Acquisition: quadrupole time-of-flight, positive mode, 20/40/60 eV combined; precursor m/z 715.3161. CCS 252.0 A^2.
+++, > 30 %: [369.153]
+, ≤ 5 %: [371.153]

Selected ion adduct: [2M+Na]+
So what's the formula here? C17H22N4O4
State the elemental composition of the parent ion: C34H44N8NaO8+
